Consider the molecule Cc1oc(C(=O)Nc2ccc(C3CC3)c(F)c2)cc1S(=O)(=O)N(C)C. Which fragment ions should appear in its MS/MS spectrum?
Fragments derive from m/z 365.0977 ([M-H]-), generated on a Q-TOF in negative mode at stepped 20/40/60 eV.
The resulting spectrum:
80.026 8
100.970 6
108.012 3
143.988 16
188.038 80
365.097 100
CCS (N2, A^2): 199.1
